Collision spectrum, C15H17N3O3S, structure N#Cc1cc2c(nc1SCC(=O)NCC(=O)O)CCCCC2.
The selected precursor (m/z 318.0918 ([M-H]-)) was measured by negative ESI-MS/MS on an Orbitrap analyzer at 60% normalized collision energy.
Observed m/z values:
strong (>30%): 90.9852 203.0637 [C11H11N2S-] 217.0793 [C12H13N2S-]
medium (5-30%): 41.9980 [CNO-] 46.9955 [CH3S-] 70.0292 [C3H4NO-] 74.0241 [C2H4NO2-] 100.0033 [C3H2NO3-] 171.0917 [C11H11N2-] 187.0866 200.1181 226.0974
